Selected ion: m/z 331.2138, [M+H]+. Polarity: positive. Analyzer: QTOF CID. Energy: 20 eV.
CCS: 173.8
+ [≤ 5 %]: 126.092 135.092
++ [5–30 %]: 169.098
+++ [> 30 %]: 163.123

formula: C18H26N4O2
groups: lactam; aniline nitrogen; urea; benzene ring; pyrrolidine
name: N-[3-(2-oxopyrrolidin-1-yl)propyl]-3-(phenylamino)pyrrolidine-1-carboxamide
smiles: c1cccc(NC2CCN(C(=O)NCCCN3CCCC3=O)C2)c1
